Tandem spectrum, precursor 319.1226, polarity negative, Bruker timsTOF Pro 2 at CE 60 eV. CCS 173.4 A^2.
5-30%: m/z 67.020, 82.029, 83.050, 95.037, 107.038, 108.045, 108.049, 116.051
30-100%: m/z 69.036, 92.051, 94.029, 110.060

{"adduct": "[M-H]-", "formula": "C17H21ClN2O2", "smiles": "N(C(=O)Cc1c(C)noc1C)c1c(CC)ccc(Cl)c1CC"}
